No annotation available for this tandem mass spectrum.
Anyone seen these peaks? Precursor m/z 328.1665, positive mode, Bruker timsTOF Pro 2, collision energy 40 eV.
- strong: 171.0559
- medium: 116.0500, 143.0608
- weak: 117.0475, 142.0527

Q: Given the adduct [M+H]+, what is the neutral mass? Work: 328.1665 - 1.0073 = 327.1592 Da.
Taking C18H21N3O3 from the 35 candidates at 10 ppm (+2.8 ppm error, RDBE 10).
Given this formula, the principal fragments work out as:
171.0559 C10H7N2O+, loss of C8H15NO2
143.0608 C9H7N2+, loss of C9H15NO3
116.0500 C8H6N+, loss of C10H16N2O3
Candidate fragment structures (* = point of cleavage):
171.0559 *C(=O)c1ccc(-n2cccn2)cc1
143.0608 *c1ccc(-n2cccn2)cc1
Result: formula C18H21N3O3, SMILES O=C(O)CCC1CCCN(C(=O)c2ccc(-n3cccn3)cc2)C1
